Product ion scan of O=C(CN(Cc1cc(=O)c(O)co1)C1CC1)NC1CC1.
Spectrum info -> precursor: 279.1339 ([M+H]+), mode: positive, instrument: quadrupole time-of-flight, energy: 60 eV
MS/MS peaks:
70.066	25	C4H8N+
77.039	67
81.069	10
91.055	31
92.051	12	C6H6N+
93.056	15
93.060	15	C6H7N+
94.066	100	C6H8N+
97.030	16	C5H5O2+
103.055	30
104.049	11
105.057	15
106.065	53
107.073	29
108.082	38
118.067	20	C8H8N+
120.082	30	C8H10N+
125.024	14	C6H5O3+
130.066	30	C9H8N+
133.054	22	C8H7NO+
CCS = 165.4
